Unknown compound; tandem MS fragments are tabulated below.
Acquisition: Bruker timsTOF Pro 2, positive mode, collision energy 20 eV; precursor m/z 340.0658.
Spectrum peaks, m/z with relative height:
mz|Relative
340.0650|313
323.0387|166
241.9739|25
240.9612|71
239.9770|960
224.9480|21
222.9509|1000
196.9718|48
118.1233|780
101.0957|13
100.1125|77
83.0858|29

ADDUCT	[M+H]+
FORMULA	C14H18BrN3O2
GROUPS	amide; alcohol; pyridine; aryl bromide
SMILES	CCCC(C)(CO)NC(=O)c1c[nH]c2ncc(Br)cc12
